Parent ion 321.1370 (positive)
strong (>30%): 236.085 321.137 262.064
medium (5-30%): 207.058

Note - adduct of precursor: [M+H]+. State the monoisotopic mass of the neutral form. 320.1307. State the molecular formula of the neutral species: C15H20N4O2S. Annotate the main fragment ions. 262.064 C12H12N3O2S+; 236.085 C11H14N3OS+; 207.058 C10H11N2OS+. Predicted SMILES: CC(C)NC(=O)N1CCCC(c2nnc(-c3cccs3)o2)C1. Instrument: Orbitrap ID-X. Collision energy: NCE 20.
